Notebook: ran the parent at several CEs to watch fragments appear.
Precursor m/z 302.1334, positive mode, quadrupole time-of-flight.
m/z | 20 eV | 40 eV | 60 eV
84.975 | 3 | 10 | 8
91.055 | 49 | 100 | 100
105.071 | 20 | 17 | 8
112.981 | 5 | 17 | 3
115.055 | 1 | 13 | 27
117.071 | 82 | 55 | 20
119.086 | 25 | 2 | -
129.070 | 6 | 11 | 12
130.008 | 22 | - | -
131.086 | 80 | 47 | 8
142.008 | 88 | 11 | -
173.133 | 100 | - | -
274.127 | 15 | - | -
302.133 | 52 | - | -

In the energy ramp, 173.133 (C13H17+) starts as the base peak and 91.055 (C7H7+) ends as it.
- Precursor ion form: [M+H]+
- Give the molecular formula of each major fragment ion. 173.133 C13H17+; 142.008 C4H4N3OS+; 131.086 C10H11+; 130.008 C3H4N3OS+; 129.070 C10H9+; 119.086 C9H11+; 117.071 C9H9+; 115.055 C9H7+
- Chemical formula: C16H19N3OS
- Structure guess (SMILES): n1nc(C(=O)N2CCCC2C(CC)c2ccccc2)cs1
